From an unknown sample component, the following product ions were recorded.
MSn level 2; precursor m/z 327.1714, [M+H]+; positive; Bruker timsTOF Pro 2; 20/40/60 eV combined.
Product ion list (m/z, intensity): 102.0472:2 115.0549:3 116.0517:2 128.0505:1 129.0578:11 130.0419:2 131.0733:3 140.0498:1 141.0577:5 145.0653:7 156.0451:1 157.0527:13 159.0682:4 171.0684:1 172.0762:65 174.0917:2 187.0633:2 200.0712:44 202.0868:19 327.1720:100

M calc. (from [M+H]+): 327.1714 - 1.0073 = 326.1641 Da
The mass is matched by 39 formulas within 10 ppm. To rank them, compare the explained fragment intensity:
C19H22N2O3 +3.3 ppm, 97%
C10H24FN6O3P +3.0 ppm, 87%
C9H20F2N8O3 +4.5 ppm, 85%
C19H22N2O3 (+3.3 ppm, RDBE 10) gives the best fit to the product ions.
Product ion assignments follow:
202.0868 C12H12NO2+, loss of C7H11NO
200.0712 C12H10NO2+, loss of C7H13NO
172.0762 C11H10NO+, loss of C8H13NO2
159.0682 C10H9NO+, loss of C9H14NO2
157.0527 C10H7NO+, loss of C9H16NO2
141.0577 C10H7N+, loss of C9H16NO3
129.0578 C9H7N+, loss of C10H16NO3
Identity: 7-methoxy-2-methyl-3-{2-oxa-7-azaspiro[4.4]nonane-7-carbonyl}quinoline, C19H22N2O3, structure COc1ccc2cc(C(=O)N3CCC4(CCOC4)C3)c(C)nc2c1.
The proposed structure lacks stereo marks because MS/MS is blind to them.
